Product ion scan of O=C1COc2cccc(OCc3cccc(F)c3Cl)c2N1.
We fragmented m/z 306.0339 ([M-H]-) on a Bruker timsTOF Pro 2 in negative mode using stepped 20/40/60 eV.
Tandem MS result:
163.028 100 C8H5NO3-
306.035 55 C15H10ClFNO3-
162.020 43 C8H4NO3-
90.033 13 C6H4N-
135.027 6
Collision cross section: 166.2
